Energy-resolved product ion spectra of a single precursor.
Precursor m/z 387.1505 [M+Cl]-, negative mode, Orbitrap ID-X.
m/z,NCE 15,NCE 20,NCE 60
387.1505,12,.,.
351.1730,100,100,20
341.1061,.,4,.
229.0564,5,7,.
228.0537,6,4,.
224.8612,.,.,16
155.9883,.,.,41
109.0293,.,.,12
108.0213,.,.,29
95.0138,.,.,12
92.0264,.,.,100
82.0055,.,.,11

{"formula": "C18H28N2O3S", "smiles": "CC1CCN(CCC2CCCN2S(=O)(=O)c2cccc(O)c2)CC1"}
